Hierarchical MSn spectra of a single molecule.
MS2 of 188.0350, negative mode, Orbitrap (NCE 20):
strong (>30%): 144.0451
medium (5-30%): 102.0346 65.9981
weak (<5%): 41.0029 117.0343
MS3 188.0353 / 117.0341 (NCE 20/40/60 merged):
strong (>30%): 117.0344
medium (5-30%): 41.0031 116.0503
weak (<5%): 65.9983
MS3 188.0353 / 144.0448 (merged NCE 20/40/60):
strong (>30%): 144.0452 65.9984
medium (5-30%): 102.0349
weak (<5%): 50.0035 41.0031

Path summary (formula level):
C10H6NO3-, minus CO2 gives C9H6NO-
ADDUCT: [M-H]-
FORMULA: C10H7NO3
SMILES: O=C(O)c1cnoc1-c1ccccc1
